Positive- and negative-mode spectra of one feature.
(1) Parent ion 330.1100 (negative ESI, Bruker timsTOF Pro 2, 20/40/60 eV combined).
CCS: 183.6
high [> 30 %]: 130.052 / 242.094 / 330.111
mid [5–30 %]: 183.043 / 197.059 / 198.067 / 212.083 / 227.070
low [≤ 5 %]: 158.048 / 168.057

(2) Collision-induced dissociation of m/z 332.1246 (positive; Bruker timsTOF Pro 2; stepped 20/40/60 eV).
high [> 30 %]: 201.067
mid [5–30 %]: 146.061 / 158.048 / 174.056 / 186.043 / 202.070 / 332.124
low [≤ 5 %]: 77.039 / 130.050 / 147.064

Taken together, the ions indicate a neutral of 331.1173 from 330.1100 as [M-H]-, 331.1173 from 332.1246 as [M+H]+.
Formula: C16H17N3O5
Fragments: from the [M-H]- precursor, 242.094 C13H12N3O2-, 212.083 C12H10N3O-, 198.067 C11H8N3O-, 168.057 C10H6N3-, 130.052 C5H8NO3-
Smiles: O(C)c1ccc(-c2n[nH]cc2C(=O)N2CCOC(C(=O)O)C2)cc1
